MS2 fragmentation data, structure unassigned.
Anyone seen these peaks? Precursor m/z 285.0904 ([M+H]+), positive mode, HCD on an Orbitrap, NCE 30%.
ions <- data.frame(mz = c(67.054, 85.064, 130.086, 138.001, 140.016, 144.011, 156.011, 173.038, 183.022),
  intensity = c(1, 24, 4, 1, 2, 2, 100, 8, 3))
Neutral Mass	284.0831
Formula	C12H16N2O4S
Rdbe	6
Groups	carboxylic acid, amide, thiazole
Smiles	O=C(O)c1csc(CCNC(=O)C2CCCCO2)n1
